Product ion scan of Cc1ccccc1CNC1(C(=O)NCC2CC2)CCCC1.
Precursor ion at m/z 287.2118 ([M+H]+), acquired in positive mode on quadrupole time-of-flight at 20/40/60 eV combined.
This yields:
large (> 30 %): 105.0704 [C8H9+] / 188.1438 [C13H18N+]. medium (5–30 %): 77.0386 [C6H5+] / 79.0543 [C6H7+] / 103.0547 [C8H7+] / 287.2122 [C18H27N2O+].
